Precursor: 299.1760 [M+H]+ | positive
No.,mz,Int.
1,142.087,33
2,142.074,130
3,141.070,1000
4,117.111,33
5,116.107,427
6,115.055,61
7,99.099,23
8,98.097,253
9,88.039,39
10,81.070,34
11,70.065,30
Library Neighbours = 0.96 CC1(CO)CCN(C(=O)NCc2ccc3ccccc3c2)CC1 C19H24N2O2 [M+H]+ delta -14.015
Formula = C18H22N2O2
Fragments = 141.070 C11H9+, 116.107 C6H14NO+, 98.097 C6H12N+
Rdbe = 9
Name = 3-(hydroxymethyl)-N-[(naphthalen-2-yl)methyl]piperidine-1-carboxamide
Smiles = O=C(NCc1ccc2ccccc2c1)N1CCCC(CO)C1
Instrument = Bruker timsTOF Pro 2
Collision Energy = 40 eV
Ccs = 172.8
